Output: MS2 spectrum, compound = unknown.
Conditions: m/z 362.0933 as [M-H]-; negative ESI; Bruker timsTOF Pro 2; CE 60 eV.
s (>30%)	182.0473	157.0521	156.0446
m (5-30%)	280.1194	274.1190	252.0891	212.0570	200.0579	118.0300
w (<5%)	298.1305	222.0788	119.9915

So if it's [M-H]-, the molecule itself is 362.0933 + 1.0073 = 363.1006 Da.
For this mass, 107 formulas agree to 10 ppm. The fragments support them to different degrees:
C15H17N5O4S +1.2 ppm, 100%
C15H15ClFN7O -1.3 ppm, 99%
C16H18F4NO2P -1.5 ppm, 97%
Result: C15H17N5O4S (+1.2 ppm, RDBE 10). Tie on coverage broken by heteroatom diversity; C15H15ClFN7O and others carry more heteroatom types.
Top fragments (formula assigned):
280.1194 C15H14N5O-, loss of H2O3S
252.0891 C13H10N5O-, loss of C2H6O3S
222.0788 C12H8N5-, loss of C3H8O4S
212.0570 C10H6N5O-, loss of C5H10O3S
200.0579 C9H6N5O-, loss of C6H10O3S
182.0473 C9H4N5-, loss of C6H12O4S
157.0521 C8H5N4-, loss of C7H11NO4S
119.9915 C6H2NS-, loss of C9H14N4O4
118.0300 C7H4NO-, loss of C8H12N4O3S
The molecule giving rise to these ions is O=C(NC1CCCCC1O)c1ccc2c(c1)S(=O)(=O)Nc1ncnn1-2 (C15H17N5O4S).
